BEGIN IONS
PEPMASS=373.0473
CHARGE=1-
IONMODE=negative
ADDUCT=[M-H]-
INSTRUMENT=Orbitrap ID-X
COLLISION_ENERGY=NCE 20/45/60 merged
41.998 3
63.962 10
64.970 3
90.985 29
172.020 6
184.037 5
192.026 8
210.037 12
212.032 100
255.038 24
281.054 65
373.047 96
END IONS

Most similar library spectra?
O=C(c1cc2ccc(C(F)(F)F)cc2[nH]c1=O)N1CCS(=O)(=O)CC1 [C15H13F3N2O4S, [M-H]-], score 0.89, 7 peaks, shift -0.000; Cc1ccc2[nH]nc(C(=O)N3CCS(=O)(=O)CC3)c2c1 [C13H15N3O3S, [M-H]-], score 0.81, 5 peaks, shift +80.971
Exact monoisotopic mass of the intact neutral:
374.0548
Candidate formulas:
C15H13F3N2O4S (-0.6 ppm), C12H8FN10O2P (-2.0 ppm), C14H11FN8S2 (+3.6 ppm); 96 CHNOPSFCl formulas within 5 ppm
Molecular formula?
C15H13F3N2O4S
Any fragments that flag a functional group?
41.998 = cyanate
Top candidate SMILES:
O=C(c1cc2cccc(C(F)(F)F)c2[nH]c1=O)N1CCS(=O)(=O)CC1
Compound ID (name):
4-[2-oxo-8-(trifluoromethyl)-1,2-dihydroquinoline-3-carbonyl]-1lambda6-thiomorpholine-1,1-dione
